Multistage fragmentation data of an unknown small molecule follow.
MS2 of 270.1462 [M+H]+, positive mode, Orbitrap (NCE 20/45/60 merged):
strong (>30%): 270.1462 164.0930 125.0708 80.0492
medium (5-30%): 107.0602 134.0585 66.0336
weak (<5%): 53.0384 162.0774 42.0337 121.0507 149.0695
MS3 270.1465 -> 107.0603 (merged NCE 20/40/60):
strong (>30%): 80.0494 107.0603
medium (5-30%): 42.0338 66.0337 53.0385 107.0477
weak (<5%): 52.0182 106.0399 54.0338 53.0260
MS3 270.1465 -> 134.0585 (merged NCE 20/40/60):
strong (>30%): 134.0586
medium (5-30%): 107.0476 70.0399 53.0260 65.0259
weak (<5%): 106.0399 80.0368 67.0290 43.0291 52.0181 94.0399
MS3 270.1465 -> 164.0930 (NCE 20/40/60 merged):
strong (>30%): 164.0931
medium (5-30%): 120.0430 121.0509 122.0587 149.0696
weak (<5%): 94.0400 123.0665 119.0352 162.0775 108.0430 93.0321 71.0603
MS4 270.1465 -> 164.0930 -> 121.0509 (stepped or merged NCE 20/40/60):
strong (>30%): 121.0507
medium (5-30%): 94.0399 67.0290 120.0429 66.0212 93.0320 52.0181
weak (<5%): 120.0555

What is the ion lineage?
C13H16N7+ -(C7H9N5)-> C6H7N2+
C13H16N7+ -(C7H10N3)-> C6H6N4+
C13H16N7+ -(C6H6N2)-> C7H10N5+ -(C2H5N)-> C5H5N4+
1. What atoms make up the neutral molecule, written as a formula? C13H15N7
2. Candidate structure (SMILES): Cc1cnc(Cn2cnc3c(N(C)C)ncnc32)cn1
3. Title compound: N,N-dimethyl-9-[(5-methylpyrazin-2-yl)methyl]-9H-purin-6-amine
